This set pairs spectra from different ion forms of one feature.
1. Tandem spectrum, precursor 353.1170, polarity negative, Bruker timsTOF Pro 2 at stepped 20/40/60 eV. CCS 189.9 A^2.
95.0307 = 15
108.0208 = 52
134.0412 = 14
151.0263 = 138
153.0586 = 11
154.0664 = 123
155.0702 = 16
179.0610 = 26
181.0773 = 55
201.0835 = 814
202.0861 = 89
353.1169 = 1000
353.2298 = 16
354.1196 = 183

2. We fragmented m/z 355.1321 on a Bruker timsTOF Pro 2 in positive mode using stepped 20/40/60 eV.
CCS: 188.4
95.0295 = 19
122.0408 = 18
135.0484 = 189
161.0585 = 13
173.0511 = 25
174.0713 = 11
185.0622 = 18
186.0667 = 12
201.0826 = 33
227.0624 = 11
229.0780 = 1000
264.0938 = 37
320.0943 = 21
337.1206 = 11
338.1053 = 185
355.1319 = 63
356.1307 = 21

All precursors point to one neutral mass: 354.1243 from 353.1170 as [M-H]-; 354.1248 from 355.1321 as [M+H]+.
1. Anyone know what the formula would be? C17H15FN6O2
2. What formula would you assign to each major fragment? from the [M-H]- precursor, 201.0835 C12H10FN2-; 181.0773 C12H9N2-; 151.0263 C5H3N4O2-; 108.0208 C4H2N3O-
3. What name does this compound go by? 5-[1-(2-fluorophenyl)-1H,4H,5H,6H-cyclopenta[c]pyrazole-3-amido]-1H-pyrazole-3-carboxamide
4. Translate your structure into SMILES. NC(=O)c1cc(NC(=O)c2nn(-c3ccccc3F)c3c2CCC3)[nH]n1
